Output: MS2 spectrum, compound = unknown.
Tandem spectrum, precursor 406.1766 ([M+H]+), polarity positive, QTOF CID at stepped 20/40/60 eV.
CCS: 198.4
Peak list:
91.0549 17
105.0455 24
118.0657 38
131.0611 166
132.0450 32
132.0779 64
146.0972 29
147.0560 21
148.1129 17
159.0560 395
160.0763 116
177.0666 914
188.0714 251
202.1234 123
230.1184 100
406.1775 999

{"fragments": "188.0714 C11H10NO2+, 177.0666 C9H9N2O2+, 159.0560 C9H7N2O+", "formula": "C23H23N3O4", "smiles": "CC(C)c1ccc(N2CCC(C(=O)OCc3cc(=O)n4ccccc4n3)C2=O)cc1"}
